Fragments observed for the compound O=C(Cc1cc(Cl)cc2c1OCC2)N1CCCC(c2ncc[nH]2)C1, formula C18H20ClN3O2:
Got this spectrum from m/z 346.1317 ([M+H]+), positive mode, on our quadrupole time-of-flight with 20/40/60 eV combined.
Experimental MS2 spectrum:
77.0392[2] "C6H5+"
81.0454[3] "C4H5N2+"
83.0611[4] "C4H7N2+"
95.0610[13] "C5H7N2+"
103.0548[6] "C8H7+"
123.0922[25] "C7H11N2+"
135.0922[6] "C8H11N2+"
139.0313[13] "C8H8Cl+"
152.1186[40] "C8H14N3+"
167.0263[32] "C9H8ClO+"
328.1218[5] "C18H19ClN3O+"
346.1329[100] "C18H21ClN3O2+"
